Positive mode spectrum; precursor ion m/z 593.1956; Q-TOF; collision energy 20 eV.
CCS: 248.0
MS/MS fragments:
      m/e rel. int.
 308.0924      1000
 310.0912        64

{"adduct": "[2M+Na]+", "neutral_mass": "285.1035", "formula": "C13H19NO4S", "precursor_ion": "C26H38N2NaO8S2+"}
